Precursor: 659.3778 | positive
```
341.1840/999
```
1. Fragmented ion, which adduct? [2M+Na]+
2. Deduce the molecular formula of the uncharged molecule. C18H26N2O3
3. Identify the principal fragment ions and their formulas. 341.1840 C18H26N2NaO3+
4. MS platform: Bruker timsTOF Pro 2
5. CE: 60 eV
6. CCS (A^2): 277.6
